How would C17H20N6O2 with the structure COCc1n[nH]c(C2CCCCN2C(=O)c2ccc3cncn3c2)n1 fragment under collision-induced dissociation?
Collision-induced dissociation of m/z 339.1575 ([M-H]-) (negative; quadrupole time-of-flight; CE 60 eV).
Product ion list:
{"mzs": [78.035, 90.037, 92.052, 95.050, 117.046, 132.032, 132.055, 133.042, 136.088, 146.070, 162.064, 171.058, 173.073, 174.076, 179.060, 208.093, 221.086, 221.105], "intensities": [4, 7, 4, 13, 100, 6, 4, 12, 3, 2, 5, 6, 9, 7, 6, 4, 3, 5], "ann": ["C5H4N-", "", "C6H6N-", "C6H7O-", "C7H5N2-", "", "C7H6N3-", "C7H5N2O-", "C7H10N3-", "C8H8N3-", "", "C10H7N2O-", "C10H9N2O-", "", "", "", "", "C10H13N4O2-"]}
Collision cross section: 182.8
